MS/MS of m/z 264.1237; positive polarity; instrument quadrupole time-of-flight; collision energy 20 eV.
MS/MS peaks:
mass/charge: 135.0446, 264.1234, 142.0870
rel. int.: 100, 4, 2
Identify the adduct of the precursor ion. [M+H]+. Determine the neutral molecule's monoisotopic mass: 263.1158. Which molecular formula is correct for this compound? C14H17NO4. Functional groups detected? amide; benzene ring. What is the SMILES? CN(Cc1ccc2c(c1)OCO2)C(=O)C1CCCO1.
